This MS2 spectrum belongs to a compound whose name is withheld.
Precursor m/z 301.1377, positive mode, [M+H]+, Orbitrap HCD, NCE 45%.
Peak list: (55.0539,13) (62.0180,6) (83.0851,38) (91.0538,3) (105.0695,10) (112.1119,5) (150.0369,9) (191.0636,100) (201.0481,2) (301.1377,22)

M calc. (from [M+H]+): 301.1377 - 1.0073 = 300.1304 Da
formula_candidates=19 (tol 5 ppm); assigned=C17H20N2OS; error=+2.6 ppm; rdbe=9
Can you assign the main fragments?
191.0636 C10H11N2S+, loss of C7H10O
91.0538 C7H7+, loss of C10H14N2OS
83.0851 C6H11+, loss of C11H10N2OS
55.0539 C4H7+, loss of C13H14N2OS
Fragment-to-structure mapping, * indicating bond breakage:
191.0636 *Nc1cccc(-c2csc(C)n2)c1
83.0851 *C1CCCCC1
Spectrum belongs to N-[3-(2-methyl-1,3-thiazol-4-yl)phenyl]cyclohexanecarboxamide (C17H20N2OS); structure given as C1(C(=O)Nc2cccc(-c3csc(C)n3)c2)CCCCC1.
